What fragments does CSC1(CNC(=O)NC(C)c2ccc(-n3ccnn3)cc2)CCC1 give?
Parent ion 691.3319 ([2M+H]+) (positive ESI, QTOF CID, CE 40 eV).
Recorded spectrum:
(115.058,53)
(127.087,3)
(132.085,31)
(144.081,32)
(158.064,5)
(172.087,88)
(175.091,10)
(189.114,3)
(215.093,16)
(298.167,4)
(346.169,100)
